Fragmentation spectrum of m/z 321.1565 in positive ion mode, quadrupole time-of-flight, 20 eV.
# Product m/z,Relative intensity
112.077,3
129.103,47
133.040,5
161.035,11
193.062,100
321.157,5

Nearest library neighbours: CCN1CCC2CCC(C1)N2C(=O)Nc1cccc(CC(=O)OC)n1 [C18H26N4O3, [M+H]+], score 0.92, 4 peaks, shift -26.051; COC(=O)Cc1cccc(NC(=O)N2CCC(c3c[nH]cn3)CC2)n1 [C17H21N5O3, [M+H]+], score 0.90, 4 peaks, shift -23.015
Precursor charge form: [M+H]+
Formula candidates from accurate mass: C15H20N4O4 (+2.4 ppm), C13H22F2N4OS (+3.1 ppm), C15H23ClF2N2O (+7.9 ppm); 30 CHNOPSFCl formulas within 10 ppm
Formula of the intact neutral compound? C15H20N4O4
Best-matching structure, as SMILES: COC(=O)Cc1cccc(NC(=O)N2CCCC(C(N)=O)C2)n1
